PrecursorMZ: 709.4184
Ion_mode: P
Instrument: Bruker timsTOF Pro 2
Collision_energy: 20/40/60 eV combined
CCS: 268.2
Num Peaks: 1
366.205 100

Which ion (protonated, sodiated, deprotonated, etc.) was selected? [2M+Na]+
Elemental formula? C21H29NO3
Precursor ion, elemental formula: C42H58N2NaO6+
Which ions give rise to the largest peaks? 366.205 C21H29NNaO3+
